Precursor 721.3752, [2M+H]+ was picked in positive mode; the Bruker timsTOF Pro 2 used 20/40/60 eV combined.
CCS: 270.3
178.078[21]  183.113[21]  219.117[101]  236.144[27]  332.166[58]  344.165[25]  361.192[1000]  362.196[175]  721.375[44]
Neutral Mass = 360.1838
Formula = C23H24N2O2
Fragments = 361.192 C23H25N2O2+; 332.166 C22H22NO2+; 219.117 C17H15+
Smiles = C1(CNC(=O)C2CCC(=O)NC2)CC2c3ccccc3C1c1ccccc12
